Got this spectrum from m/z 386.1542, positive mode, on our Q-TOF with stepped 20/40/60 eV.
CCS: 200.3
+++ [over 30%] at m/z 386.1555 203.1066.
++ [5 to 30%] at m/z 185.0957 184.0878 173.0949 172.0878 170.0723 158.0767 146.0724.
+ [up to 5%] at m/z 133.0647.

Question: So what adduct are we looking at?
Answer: [M+H]+
Question: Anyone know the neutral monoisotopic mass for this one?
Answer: 385.1460
Question: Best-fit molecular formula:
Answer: C20H23N3O3S
Question: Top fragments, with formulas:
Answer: 184.0878 C11H10N3+, 172.0878 C10H10N3+, 146.0724 C8H8N3+
Question: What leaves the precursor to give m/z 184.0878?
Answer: C9H14O3S
Question: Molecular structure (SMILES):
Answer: CC(C)c1ccccc1S(=O)(=O)Nc1ccc2[nH]c(C3CCCO3)nc2c1
